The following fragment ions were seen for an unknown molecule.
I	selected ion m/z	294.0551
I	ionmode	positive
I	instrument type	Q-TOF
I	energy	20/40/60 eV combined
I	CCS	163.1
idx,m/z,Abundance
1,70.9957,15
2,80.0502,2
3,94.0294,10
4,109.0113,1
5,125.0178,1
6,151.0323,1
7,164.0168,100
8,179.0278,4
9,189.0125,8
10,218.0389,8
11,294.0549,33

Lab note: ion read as [M+H]+, so M = 294.0551 - 1.0073 = 293.0478 Da.
Taking C12H11N3O4S from the 54 candidates at 10 ppm (+2.7 ppm error, RDBE 9).
What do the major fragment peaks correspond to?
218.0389 C10H8N3OS+, loss of C2H4O3
164.0168 C8H6NOS+, loss of C4H6N2O3
Fragmentation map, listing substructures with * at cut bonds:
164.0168 *Cc1csc(-c2ccoc2)n1
Conclusion: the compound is COCc1nn(Cc2csc(-c3ccoc3)n2)c(=O)o1, formula C12H11N3O4S.
